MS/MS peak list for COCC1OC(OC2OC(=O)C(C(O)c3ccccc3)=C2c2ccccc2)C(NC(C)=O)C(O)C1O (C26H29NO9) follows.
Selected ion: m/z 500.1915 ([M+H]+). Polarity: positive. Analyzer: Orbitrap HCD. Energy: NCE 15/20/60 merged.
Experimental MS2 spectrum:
#Mass|Intensity
98.0601|12
126.0550|14
158.0814|13
182.0817|13
191.0859|17
200.0921|76
218.1028|100
249.0915|12
